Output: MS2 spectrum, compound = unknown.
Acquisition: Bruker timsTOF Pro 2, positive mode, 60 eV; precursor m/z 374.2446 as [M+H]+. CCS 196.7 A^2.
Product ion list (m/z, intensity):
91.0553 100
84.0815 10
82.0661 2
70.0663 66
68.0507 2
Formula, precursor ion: C21H32N3O3+
Propose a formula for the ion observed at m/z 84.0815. C5H10N+
Which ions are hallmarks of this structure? 91.0553 = benzyl/tropylium; 84.0815 = tetrahydropyridinium (piperidine type); 70.0663 = pyrrolinium (proline/pyrrolidine immonium)
Provide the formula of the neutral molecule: C21H31N3O3
Proposed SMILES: CC(C)NC(=O)N1CCCC1C(=O)N1CCC(OCc2ccccc2)CC1
Which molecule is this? (2S)-2-[4-(benzyloxy)piperidine-1-carbonyl]-N-(propan-2-yl)pyrrolidine-1-carboxamide
